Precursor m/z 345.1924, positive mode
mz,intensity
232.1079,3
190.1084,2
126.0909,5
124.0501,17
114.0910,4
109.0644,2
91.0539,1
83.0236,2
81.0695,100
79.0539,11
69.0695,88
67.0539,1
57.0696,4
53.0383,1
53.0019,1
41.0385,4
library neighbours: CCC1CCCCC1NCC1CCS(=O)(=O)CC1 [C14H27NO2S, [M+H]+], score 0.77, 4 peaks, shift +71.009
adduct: [M+H]+
neutral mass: 344.1848
formula: C18H24N4O3
fragments: 126.0909 C7H12NO+; 124.0501 C5H6N3O+; 114.0910 C6H12NO+; 81.0695 C6H9+; 79.0539 C6H7+; 69.0695 C5H9+; 57.0696 C4H9+; 41.0385 C3H5+
diagnostic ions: 57.0696 = butyl cation
groups: amide
smiles: Cc1nc(-c2noc(C3CCC(NC(=O)C4CCCC4)CC3)n2)co1
instrument: Orbitrap ID-X
collision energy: 60% (normalized)
